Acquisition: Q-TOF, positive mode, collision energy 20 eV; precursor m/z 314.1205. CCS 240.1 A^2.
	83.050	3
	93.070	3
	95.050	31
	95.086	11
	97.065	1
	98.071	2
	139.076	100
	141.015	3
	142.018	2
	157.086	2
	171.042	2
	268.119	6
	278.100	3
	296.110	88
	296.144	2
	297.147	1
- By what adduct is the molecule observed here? [M+H]+
- what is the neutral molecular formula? C15H17F2NO4
- Give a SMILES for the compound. O=C(NCC(C(=O)O)C1CCOCC1)c1cc(F)cc(F)c1
